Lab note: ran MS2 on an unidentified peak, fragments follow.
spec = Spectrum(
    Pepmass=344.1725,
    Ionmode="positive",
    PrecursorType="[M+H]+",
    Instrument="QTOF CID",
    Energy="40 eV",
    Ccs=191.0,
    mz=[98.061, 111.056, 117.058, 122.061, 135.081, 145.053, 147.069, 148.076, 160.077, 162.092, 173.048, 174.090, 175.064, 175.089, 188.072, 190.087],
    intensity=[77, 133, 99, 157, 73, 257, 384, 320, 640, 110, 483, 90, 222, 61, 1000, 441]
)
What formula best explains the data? C17H21N5O3. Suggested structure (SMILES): COc1ccc(-n2nnc(C(=O)N3CCOC4CNCC43)c2C)cc1.
